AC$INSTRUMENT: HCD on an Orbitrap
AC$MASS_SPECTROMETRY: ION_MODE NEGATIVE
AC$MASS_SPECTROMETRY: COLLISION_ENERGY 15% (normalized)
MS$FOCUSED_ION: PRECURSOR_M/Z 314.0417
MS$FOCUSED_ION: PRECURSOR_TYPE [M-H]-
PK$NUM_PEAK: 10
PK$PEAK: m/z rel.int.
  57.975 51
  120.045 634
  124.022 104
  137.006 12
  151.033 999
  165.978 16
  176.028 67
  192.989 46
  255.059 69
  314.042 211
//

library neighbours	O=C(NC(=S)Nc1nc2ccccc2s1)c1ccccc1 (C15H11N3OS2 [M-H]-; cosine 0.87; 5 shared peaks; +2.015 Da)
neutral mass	315.0500
candidate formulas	C23H6FN (+1.7 ppm), C8H15F5NO2PS (+2.7 ppm), C7H14F5N3OS2 (-2.8 ppm), C15H13N3OS2 (-3.3 ppm), C9H12F3N3O4S (-3.4 ppm); 35 CHNOPSFCl formulas within 5 ppm
formula	C15H13N3OS2
rdbe	11
smiles	Cc1sc(NC(=S)NC(=O)c2ccccc2)c(C#N)c1C
